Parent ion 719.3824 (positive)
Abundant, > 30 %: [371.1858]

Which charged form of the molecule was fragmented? [2M+Na]+
State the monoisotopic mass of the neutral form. 348.1962
Which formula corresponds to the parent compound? C18H25FN4O2
Can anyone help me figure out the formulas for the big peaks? 371.1858 C18H25FN4NaO2+
Instrument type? Bruker timsTOF Pro 2
Which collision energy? 20 eV
Collision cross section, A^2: 273.4
